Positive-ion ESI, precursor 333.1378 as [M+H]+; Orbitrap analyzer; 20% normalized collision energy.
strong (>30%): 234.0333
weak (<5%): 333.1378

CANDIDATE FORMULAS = C16H20N4O2S (-0.5 ppm), C11H20F4N4OS (+3.4 ppm), C15H24O6S (+3.5 ppm), C9H17FN10OS (+4.1 ppm); 32 CHNOPSFCl formulas within 5 ppm
FORMULA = C16H20N4O2S
GROUPS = amide, thioether, pyridine
SMILES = Cc1cccn2c(=O)nc(SCC(=O)NC3CCCCC3)nc12
